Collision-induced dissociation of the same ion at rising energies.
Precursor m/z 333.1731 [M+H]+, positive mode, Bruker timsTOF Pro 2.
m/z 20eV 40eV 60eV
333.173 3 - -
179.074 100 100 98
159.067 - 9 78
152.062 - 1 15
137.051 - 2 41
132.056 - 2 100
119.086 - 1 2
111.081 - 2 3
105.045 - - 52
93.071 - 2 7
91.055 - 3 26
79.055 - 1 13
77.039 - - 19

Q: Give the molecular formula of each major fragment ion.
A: 179.074 C8H8FN4+, 159.067 C8H7N4+
Q: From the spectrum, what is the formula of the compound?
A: C17H21FN4O2
Q: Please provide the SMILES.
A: O=C(CCCC1CCOCC1)Nc1cccc(F)c1-c1nc[nH]n1
